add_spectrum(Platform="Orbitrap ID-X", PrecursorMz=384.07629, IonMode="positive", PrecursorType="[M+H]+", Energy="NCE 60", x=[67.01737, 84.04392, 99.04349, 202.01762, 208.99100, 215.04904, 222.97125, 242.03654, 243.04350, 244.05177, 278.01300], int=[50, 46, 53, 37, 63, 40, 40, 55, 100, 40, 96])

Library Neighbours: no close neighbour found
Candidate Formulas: C18H19Cl2NO4 (-0.3 ppm), C20H9F4N3O (+2.2 ppm), C15H20Cl2FNO5 (-3.2 ppm), C9H17F4N5O3S2 (-4.9 ppm); 84 CHNOPSFCl formulas within 5 ppm
Formula: C18H19Cl2NO4
Fragments: 278.01300 C14H10Cl2NO+, 244.05177 C14H11ClNO+, 242.03654 C14H9ClNO+, 222.97125 C11H5Cl2O+, 208.99100 C11H7Cl2+, 99.04349 C5H7O2+, 84.04392 C4H6NO+, 67.01737 C4H3O+
Smiles: C(=O)(OC)C1=C(C)NC(C)=C(C(=O)OCC)C1c1cccc(Cl)c1Cl
Name: felodipine
